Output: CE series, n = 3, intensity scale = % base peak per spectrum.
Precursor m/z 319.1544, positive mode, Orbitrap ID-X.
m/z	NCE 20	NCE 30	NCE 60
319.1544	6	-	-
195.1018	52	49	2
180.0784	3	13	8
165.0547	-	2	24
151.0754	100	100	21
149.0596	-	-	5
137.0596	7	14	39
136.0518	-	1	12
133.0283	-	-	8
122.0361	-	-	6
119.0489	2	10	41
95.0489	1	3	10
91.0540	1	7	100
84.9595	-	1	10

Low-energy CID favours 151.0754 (C9H11O2+), whereas high-energy CID favours 91.0540 (C7H7+).
Question: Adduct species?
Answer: [M+H]+
Question: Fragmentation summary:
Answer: 195.1018 C11H15O3+; 180.0784 C10H12O3+; 165.0547 C9H9O3+; 151.0754 C9H11O2+; 137.0596 C8H9O2+; 136.0518 C8H8O2+; 119.0489 C8H7O+; 91.0540 C7H7+
Question: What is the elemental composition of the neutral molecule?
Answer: C18H22O5
Question: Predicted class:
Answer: Stilbenes
Question: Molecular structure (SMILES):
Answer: COc1ccc(CCc2cc(OC)c(OC)c(OC)c2)cc1O
Question: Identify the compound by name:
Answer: Erianin
Question: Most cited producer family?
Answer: Orchidaceae
